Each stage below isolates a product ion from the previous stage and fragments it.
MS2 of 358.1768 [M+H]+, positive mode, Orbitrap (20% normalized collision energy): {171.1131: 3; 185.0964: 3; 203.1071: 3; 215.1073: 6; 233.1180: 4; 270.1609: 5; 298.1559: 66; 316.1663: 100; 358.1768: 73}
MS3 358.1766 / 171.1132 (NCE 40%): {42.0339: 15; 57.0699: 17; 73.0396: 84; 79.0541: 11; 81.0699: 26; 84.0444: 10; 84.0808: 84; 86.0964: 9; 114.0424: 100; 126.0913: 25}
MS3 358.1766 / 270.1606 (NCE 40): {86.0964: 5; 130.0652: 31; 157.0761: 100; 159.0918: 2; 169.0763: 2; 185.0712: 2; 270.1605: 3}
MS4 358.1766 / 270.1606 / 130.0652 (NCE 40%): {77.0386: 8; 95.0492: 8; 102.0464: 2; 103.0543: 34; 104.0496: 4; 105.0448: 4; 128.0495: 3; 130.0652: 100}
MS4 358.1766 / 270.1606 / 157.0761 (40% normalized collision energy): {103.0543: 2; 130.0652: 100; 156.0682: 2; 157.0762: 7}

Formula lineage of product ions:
C19H24N3O4+, minus C11H9NO2 gives C8H15N2O2+
C19H24N3O4+, minus C3H4O3 gives C16H20N3O+, minus C7H12N2O gives C9H8N+
C19H24N3O4+, minus C3H4O3 gives C16H20N3O+, minus C6H11NO gives C10H9N2+
- Formula: C19H23N3O4
- State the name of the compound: Protubonine A
- Can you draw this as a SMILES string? CC(C)CC1NC(=O)C2CC3(O)c4ccccc4N(C(C)=O)C3N2C1=O
